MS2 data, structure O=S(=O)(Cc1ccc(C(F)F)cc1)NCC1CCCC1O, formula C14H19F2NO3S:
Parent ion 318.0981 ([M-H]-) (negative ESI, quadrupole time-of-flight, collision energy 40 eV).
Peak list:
63.9641/12[O2S-] 78.9746/67[HNO2S-] 81.0351/6[C5H5O-] 83.0505/16[C5H7O-] 91.9816/15[CH2NO2S-] 94.0669/4 102.0021/5[C3H4NOS-] 112.0761/18[C6H10NO-] 121.0451/10[C8H6F-] 136.0568/100 137.0410/7 158.0977/9 200.0191/10[C8H7FNO2S-] 220.0253/18[C8H8F2NO2S-] 234.1300/22 298.0909/5[C14H17FNO3S-]
Collision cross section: 172.4
